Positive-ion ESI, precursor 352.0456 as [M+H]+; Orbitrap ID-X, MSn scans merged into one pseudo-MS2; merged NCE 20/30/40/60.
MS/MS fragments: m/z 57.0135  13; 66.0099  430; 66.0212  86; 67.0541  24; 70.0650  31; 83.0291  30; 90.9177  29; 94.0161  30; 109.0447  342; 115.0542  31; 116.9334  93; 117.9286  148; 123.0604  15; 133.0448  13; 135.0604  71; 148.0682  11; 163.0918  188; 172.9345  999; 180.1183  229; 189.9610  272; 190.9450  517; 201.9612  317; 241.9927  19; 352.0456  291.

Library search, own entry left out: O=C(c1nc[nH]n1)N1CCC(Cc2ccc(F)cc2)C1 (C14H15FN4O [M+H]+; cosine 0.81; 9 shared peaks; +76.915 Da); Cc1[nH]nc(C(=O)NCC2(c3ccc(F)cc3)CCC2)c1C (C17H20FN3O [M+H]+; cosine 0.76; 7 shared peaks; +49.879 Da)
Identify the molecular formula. C15H15BrFN3O
Informative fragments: 109.0447 = fluorobenzyl, 70.0650 = pyrrolinium (proline/pyrrolidine immonium)
Equivalents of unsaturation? 9
Structure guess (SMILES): O=C(c1[nH]ncc1Br)N1CCCC1Cc1cccc(F)c1
